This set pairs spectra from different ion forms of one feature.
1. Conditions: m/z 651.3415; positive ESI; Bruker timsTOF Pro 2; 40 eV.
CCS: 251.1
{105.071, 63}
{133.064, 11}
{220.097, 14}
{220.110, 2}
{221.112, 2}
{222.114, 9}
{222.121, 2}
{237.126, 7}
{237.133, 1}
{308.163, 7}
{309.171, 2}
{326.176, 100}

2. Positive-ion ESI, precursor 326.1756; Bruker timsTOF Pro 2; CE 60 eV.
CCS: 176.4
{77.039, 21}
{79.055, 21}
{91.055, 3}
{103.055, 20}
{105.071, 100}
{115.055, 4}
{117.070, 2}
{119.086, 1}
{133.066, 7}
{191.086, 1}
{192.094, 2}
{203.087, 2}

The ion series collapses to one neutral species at 325.1671 from 651.3415 as [2M+H]+; 325.1683 from 326.1756 as [M+H]+.
Neutral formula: C20H23NO3. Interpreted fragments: from the [M+H]+ precursor, 133.066 C9H9O+; 105.071 C8H9+; 103.055 C8H7+; 79.055 C6H7+; 77.039 C6H5+. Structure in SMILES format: Cc1ccc(CN(CCO)C(=O)C2OCCc3ccccc32)cc1.
